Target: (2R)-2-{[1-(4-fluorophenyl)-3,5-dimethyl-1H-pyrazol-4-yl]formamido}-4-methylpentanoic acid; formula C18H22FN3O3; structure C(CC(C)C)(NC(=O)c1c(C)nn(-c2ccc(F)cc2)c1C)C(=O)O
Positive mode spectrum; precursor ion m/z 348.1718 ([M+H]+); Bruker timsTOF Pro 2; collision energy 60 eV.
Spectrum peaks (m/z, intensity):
122.041:0.85
135.048:0.70
136.056:0.64
148.056:1.00
151.067:0.51
190.067:0.49
191.098:0.47
217.078:0.74
